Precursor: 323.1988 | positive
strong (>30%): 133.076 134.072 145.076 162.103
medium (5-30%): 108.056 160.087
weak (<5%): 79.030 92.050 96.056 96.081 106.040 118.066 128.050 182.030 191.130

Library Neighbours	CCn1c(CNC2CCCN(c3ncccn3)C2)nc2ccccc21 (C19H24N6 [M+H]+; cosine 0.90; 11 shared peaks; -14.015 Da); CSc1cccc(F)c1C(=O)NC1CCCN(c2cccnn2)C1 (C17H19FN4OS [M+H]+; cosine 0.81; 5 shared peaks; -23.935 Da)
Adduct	[M+H]+
Formula	C18H22N6
Smiles	Cn1c(CNC2CCCN(c3ncccn3)C2)nc2ccccc21
Name	N-[(1-methyl-1H-1,3-benzodiazol-2-yl)methyl]-1-(pyrimidin-2-yl)piperidin-3-amine
Instrument	Bruker timsTOF Pro 2
Collision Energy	40 eV
Ccs	174.0
